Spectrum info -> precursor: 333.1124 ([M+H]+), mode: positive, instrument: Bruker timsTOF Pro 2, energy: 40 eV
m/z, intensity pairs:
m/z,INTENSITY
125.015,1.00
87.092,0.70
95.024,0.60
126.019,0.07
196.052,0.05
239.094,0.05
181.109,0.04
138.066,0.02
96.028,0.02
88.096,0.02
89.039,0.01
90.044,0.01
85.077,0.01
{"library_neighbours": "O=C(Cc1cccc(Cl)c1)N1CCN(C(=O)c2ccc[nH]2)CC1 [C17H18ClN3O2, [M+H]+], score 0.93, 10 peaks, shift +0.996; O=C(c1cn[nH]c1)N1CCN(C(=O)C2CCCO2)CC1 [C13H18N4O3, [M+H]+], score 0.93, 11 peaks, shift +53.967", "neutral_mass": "332.1040", "formula": "C16H17ClN4O2", "precursor_ion": "C16H18ClN4O2+", "smiles": "O=C(Cc1ccccc1Cl)N1CCN(C(=O)c2cn[nH]c2)CC1"}
